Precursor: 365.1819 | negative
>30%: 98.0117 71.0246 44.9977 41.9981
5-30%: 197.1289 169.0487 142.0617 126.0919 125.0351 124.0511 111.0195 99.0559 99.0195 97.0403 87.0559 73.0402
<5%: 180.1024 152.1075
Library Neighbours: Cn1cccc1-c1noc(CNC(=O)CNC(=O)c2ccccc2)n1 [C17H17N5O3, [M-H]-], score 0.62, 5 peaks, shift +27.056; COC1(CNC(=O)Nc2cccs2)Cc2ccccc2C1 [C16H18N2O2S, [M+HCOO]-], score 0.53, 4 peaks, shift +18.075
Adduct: [M+HCOO]-
Neutral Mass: 320.1848
Formula: C16H24N4O3
Smiles: CC(NC(=O)C1CCCCC1)C(=O)NCc1nc(C2CC2)no1
Instrument: Orbitrap ID-X
Collision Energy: 60% (normalized)
